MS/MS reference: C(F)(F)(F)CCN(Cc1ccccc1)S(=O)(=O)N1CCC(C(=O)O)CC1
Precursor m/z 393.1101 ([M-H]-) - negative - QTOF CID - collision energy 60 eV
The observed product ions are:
BIG PEAKS (>30%):
63.9616 [O2S-], 64.9696 [HO2S-], 79.9569 [O3S-], 79.9803 [H2NO2S-], 80.9638, 110.0600 [C6H8NO-], 118.0658 [C8H8N-], 128.0700 [C4H9F3N-]
MID-SIZE PEAKS (5-30%):
108.0442 [C6H6NO-], 119.0645, 130.0317, 148.0410, 160.0522, 217.1375, 253.1039
